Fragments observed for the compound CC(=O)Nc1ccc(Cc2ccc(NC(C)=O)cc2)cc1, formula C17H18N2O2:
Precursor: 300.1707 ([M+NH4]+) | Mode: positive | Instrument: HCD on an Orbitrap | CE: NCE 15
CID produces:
106.0653 : 10
148.0758 : 63
241.1344 : 87
265.1344 : 3
283.1453 : 100
